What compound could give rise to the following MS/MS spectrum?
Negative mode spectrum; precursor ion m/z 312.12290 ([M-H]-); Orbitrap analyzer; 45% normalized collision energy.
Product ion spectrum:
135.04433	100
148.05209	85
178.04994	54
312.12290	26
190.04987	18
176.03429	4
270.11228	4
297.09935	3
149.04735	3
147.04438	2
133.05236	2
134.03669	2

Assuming [M-H]-, what neutral mass results? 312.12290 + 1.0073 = 313.1302 Da.
5 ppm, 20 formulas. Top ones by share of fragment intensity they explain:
C12H20N5O3P -0.6 ppm, 99%
C11H16FN7O3 +1.0 ppm, 99%
C13H20ClN5O2 -1.2 ppm, 71%
C18H19NO4 -3.9 ppm, 100%
Coverage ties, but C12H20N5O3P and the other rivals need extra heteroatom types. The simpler C18H19NO4 is right (-3.9 ppm; RDBE 10).
Product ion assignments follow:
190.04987 C10H8NO3-, loss of C8H10O
178.04994 C9H8NO3-, loss of C9H10O
176.03429 C9H6NO3-, loss of C9H12O
148.05209 C9H8O2-, loss of C9H10NO2
135.04433 C8H7O2-, loss of C10H11NO2
To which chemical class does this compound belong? Phenols
Pretty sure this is N-Caffeoyl O-methyltyramine, C18H19NO4, SMILES c1(O)cc(C=CC(=O)NCCc2ccc(OC)cc2)ccc1O.
